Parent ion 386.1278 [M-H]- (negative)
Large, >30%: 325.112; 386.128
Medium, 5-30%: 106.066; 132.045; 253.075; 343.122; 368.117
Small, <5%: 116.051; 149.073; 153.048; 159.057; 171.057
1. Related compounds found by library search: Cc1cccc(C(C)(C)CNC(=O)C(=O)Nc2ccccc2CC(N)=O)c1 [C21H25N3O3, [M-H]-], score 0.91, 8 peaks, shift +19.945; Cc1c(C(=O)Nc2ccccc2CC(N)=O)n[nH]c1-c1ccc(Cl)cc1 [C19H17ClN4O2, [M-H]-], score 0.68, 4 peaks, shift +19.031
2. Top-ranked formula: C20H22ClN3O3
3. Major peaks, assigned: 368.117 C20H19ClN3O2-, 343.122 C19H20ClN2O2-, 325.112 C19H18ClN2O-, 253.075 C12H14ClN2O2-, 171.057 C10H7N2O-, 132.045 C8H6NO-, 116.051 C8H6N-, 106.066 C7H8N-
4. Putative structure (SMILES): CC(C)(CNC(=O)C(=O)Nc1ccccc1CC(N)=O)c1cccc(Cl)c1
5. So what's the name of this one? N-[2-(carbamoylmethyl)phenyl]-N'-[2-(3-chlorophenyl)-2-methylpropyl]ethanediamide
6. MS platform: Bruker timsTOF Pro 2
7. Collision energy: 20/40/60 eV combined
8. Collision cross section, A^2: 202.0
